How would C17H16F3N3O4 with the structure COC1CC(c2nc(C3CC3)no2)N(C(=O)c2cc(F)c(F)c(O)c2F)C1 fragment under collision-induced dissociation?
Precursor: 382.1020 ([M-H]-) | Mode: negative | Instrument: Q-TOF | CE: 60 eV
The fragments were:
strong (>30%): 127.000 147.006 172.002 220.022
medium (5-30%): 99.005 144.025 145.998 151.996 172.020 240.029
weak (<5%): 74.004 124.000 167.024 187.030 192.026 199.995 200.018 235.033 246.048 272.057
